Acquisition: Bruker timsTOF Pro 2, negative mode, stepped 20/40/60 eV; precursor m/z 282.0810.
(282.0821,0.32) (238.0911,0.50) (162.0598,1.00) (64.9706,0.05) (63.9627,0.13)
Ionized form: [M-H]-. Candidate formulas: C13H17NO4S (+1.6 ppm), C8H12F3N5O3 (-3.3 ppm), C9H16F2N3O3P (-5.2 ppm), C10H16ClF2N3O2 (-5.8 ppm); 26 CHNOPSFCl formulas within 10 ppm. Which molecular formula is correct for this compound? C13H17NO4S. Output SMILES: O=C(O)c1cccc(S(=O)(=O)N2CCCCCC2)c1. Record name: 3-(azepan-1-ylsulfonyl)benzoic acid.
